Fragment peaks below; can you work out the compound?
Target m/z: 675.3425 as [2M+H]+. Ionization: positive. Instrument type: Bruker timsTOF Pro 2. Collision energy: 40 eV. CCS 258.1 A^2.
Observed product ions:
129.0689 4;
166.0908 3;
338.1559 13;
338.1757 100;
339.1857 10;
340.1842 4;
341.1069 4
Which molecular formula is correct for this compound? C21H23NO3. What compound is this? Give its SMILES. N(C)(Cc1ccc(C(=O)O)cc1)C(=O)CC1CCc2ccccc2C1.
